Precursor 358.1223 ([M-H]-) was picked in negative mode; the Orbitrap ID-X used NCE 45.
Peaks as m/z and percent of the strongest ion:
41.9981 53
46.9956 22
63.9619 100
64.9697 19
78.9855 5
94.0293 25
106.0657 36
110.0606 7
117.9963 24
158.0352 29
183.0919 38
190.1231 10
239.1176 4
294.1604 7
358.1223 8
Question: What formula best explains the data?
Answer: C18H21N3O3S
Question: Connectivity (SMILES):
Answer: CN(c1ccccc1)c1ccc(C(=O)NC2CCS(=O)(=O)CC2)cn1
